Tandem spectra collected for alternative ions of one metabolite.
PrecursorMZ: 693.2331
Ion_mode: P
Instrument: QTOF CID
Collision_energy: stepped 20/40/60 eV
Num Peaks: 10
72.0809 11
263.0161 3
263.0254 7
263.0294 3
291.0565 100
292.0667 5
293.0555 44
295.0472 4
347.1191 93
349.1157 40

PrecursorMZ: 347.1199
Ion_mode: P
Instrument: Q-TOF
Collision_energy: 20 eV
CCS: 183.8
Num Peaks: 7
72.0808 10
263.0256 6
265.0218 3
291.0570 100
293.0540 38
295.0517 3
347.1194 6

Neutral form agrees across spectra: 346.1129 from 693.2331 as [2M+H]+; 346.1126 from 347.1199 as [M+H]+.
Suggest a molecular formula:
C15H23ClN2O3S
Write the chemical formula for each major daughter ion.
from the [M+H]+ precursor, 291.0570 C11H16ClN2O3S+; 263.0256 C9H12ClN2O3S+; 72.0808 C4H10N+
Putative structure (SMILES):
CCN(CC)S(=O)(=O)c1cc(C(=O)NC(C)(C)C)ccc1Cl
